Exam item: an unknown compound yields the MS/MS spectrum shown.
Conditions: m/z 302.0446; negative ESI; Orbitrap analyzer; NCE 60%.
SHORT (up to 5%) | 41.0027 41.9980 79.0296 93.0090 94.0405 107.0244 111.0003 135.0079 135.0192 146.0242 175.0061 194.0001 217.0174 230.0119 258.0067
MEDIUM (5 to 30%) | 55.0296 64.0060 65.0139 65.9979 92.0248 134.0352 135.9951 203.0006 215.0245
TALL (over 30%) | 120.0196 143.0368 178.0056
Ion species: [M-H]-. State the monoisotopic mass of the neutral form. 303.0523. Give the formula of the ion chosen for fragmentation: C13H9ClN5O2-. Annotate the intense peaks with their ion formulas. 41.0027 C2HO-. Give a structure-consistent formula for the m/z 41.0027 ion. C2HO-. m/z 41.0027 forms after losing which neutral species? C11H8ClN5O. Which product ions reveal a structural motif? 41.9980 = cyanate. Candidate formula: C13H10ClN5O2. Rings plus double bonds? 11. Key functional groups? ketone, benzene ring, pyrimidine, aryl chloride. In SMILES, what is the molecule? Cn1nnc2c(=O)n(CC(=O)c3ccc(Cl)cc3)cnc21.
